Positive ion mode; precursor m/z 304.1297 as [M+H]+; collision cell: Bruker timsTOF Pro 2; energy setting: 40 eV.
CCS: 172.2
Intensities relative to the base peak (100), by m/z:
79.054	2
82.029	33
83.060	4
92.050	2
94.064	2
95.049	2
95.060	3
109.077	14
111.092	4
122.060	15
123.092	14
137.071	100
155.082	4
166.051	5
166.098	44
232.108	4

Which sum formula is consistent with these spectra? C15H17N3O4. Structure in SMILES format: O=C(O)C1c2ccoc2CCN1C(=O)c1cn(C)nc1CC.
